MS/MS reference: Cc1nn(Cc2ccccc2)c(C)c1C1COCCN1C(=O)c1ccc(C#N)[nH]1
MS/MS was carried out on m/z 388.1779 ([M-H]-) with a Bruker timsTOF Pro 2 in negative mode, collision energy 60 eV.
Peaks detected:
	89.016 0.321
	90.023 0.419
	91.031 1.000
	104.039 0.076
	116.026 0.076
	118.017 0.048
	119.025 0.021
	130.041 0.062
	134.072 0.025
	135.018 0.022
	136.064 0.110
	160.051 0.067
